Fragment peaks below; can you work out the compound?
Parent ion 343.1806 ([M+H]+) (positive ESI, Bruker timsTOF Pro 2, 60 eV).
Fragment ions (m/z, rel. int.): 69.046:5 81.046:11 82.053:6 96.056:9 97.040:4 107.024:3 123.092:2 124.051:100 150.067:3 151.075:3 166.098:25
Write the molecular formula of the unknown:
C15H26N4O3S
Predicted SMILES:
CC(C)c1nn(C)cc1NC(=O)N1CCC(C)(C)S(=O)(=O)CC1
Best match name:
7,7-dimethyl-N-[1-methyl-3-(propan-2-yl)-1H-pyrazol-4-yl]-1,1-dioxo-1lambda6,4-thiazepane-4-carboxamide
